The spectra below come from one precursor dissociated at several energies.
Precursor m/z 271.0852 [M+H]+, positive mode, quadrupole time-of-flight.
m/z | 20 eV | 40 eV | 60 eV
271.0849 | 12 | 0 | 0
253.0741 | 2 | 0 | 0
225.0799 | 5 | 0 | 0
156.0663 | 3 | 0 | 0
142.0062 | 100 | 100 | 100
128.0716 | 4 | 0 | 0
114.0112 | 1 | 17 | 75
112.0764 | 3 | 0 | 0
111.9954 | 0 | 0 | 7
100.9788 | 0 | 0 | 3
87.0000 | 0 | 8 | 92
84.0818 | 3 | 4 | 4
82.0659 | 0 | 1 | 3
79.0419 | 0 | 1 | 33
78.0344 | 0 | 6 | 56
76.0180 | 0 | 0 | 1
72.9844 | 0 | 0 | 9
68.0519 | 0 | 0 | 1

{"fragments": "142.0062 C6H5ClNO+, 114.0112 C5H5ClN+, 79.0419 C5H5N+, 78.0344 C5H4N+", "formula": "C12H15ClN2O3", "smiles": "Cn1cc(Cl)cc1C(=O)N1CCC(C)(C(=O)O)C1"}
